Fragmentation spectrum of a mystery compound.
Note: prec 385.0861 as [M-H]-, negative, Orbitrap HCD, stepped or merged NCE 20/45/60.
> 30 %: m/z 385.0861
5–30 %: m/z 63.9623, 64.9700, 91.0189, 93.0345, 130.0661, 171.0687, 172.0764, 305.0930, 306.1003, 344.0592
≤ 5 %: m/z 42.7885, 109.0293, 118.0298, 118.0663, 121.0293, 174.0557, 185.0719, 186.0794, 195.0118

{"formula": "C19H18N2O5S", "smiles": "c12cc(CNS(=O)(=O)c3ccc(-c4c(C)noc4C)cc3)ccc1OCO2", "name": "N-[(2H-1,3-BENZODIOXOL-5-YL)METHYL]-4-(3,5-DIMETHYL-1,2-OXAZOL-4-YL)BENZENE-1-SULFONAMIDE"}
